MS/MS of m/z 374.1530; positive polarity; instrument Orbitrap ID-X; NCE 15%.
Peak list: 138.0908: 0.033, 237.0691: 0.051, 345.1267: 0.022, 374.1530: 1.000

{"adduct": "[M+H]+", "candidate_formulas": "C17H25F2N3S2 (-0.2 ppm), C19H23N3O3S (-0.8 ppm), C13H22F3N3O6 (-0.9 ppm), C19H20F5NO (-2.1 ppm), C14H26F2NO6P (-2.3 ppm); 40 CHNOPSFCl formulas within 5 ppm", "formula": "C19H23N3O3S", "precursor_ion": "C19H24N3O3S+", "smiles": "O=C(c1cc2occc2s1)N1CCN(C(=O)C2CC23CCNCC3)CC1"}
